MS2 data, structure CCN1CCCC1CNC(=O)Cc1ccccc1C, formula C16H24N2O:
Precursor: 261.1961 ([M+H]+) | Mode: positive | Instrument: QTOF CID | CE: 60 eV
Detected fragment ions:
strong (>30%): 77.039 [C6H5+] 79.055 [C6H7+] 84.081 [C5H10N+] 105.071 [C8H9+]
medium (5-30%): 82.065 [C5H8N+] 98.097 [C6H12N+] 103.055 [C8H7+] 112.113 [C7H14N+]
weak (<5%): 67.055 [C5H7+] 70.065 [C4H8N+] 110.097 [C7H12N+]
